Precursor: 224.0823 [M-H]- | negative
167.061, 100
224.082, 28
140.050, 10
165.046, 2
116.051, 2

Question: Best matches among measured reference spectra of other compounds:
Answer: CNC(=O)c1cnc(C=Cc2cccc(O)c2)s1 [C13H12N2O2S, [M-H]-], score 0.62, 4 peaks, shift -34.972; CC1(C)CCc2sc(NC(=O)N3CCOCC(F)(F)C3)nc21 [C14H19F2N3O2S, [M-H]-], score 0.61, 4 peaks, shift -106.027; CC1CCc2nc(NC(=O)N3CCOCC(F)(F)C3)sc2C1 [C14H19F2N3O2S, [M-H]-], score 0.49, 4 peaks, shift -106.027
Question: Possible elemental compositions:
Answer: C13H11N3O (-2.8 ppm), C8H11F4N3 (+3.0 ppm), C6H8FN9 (+4.0 ppm), C5H13ClFN7 (-4.1 ppm)
Question: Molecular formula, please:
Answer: C13H11N3O
Question: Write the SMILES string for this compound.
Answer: CNC(=O)c1cc2c(cn1)[nH]c1ccccc12
Question: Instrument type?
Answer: Orbitrap ID-X, MSn scans merged into one pseudo-MS2
Question: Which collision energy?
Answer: stepped or merged NCE 20/40/45/60
